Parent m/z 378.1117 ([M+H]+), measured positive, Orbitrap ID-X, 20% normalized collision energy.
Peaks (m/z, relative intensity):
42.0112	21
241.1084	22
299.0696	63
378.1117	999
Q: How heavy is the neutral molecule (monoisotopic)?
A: 377.1043
Q: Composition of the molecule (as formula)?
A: C20H16ClN5O
Q: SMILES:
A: O=C1CCCC2=C1C(c1ccccc1Cl)N1NC(c3ccncc3)=NC1=N2
